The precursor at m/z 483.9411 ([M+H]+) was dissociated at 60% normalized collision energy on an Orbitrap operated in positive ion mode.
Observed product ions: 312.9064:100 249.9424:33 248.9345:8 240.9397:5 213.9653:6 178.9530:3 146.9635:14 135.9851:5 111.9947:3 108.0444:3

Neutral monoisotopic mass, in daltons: 482.9340
What's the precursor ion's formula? C18H12Cl2N3O3S3+
What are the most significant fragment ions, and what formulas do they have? 312.9064 C11H3Cl2N2OS2+, 248.9345 C10H2ClN2S2+, 135.9851 C6H2NOS+, 111.9947 C5H3ClN+
Which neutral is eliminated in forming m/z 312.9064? C7H9NO2S
Deduce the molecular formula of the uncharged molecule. C18H11Cl2N3O3S3
From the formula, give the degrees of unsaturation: 14
Functional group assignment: amide; nitrile; benzene ring; pyridine; thiophene; aryl chloride
Compound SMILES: c1(C(=O)Nc2ccc(S(C)(=O)=O)cc2)cc(C#N)c(Sc2c(Cl)cncc2Cl)s1
